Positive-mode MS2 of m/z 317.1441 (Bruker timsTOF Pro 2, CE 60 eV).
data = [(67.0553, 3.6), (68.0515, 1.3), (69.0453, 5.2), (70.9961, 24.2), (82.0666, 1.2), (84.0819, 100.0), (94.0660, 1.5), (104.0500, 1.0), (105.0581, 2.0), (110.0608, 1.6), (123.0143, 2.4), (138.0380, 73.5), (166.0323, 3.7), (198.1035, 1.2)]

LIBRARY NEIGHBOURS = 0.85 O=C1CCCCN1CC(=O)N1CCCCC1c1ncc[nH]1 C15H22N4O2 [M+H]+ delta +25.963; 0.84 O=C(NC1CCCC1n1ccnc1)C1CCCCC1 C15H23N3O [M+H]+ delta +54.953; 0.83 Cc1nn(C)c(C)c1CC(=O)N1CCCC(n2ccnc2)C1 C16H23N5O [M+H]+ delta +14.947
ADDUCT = [M+H]+
FORMULA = C16H20N4OS
FRAGMENTS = 166.0323 C8H8NOS+; 138.0380 C7H8NS+; 84.0819 C5H10N+; 69.0453 C3H5N2+; 67.0553 C5H7+
GROUPS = amide; imidazole; thiazole
SMILES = O=C(Cc1csc(C2CC2)n1)NC1CCCC1n1ccnc1
